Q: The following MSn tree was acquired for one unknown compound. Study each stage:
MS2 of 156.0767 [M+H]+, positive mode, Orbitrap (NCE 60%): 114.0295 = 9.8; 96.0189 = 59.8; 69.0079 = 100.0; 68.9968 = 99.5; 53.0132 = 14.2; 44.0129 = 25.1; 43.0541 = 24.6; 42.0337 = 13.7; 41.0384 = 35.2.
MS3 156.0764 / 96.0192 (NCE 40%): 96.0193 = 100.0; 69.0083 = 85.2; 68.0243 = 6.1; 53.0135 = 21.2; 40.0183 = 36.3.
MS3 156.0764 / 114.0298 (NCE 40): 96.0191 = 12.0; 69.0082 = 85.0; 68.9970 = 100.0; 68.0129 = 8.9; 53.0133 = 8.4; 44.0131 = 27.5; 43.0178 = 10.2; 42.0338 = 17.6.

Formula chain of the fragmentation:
C6H10N3O2+, minus C3H8O gives C3H2N3O+
C6H10N3O2+, minus C3H6 gives C3H4N3O2+
What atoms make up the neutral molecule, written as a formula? C6H9N3O2. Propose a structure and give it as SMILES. CC(C)n1cc(C(=O)O)nn1.
